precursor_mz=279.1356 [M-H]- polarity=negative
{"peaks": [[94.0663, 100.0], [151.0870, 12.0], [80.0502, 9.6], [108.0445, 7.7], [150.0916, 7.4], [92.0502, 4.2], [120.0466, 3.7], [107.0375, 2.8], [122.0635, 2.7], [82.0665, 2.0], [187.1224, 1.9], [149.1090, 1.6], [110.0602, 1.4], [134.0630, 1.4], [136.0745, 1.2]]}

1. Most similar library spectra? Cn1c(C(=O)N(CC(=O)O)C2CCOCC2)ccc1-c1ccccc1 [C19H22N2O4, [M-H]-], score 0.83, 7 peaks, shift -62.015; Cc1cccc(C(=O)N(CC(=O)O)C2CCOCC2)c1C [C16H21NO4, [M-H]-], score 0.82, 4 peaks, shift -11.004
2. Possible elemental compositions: C14H20N2O4 (+2.0 ppm), C15H16N6 (-2.7 ppm), C17H19F3 (-3.6 ppm), C15H21FN2S (+6.9 ppm), C14H21ClN4 (-9.3 ppm); 18 CHNOPSFCl formulas within 10 ppm
3. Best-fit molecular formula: C14H20N2O4
4. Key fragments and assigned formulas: 151.0870 C8H11N2O-, 108.0445 C6H6NO-, 94.0663 C6H8N-, 92.0502 C6H6N-, 80.0502 C5H6N-
5. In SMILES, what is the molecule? Cc1ccc(C(=O)N(CC(=O)O)C2CCOCC2)n1C
6. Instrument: Bruker timsTOF Pro 2
7. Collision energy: 40 eV
8. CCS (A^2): 169.7
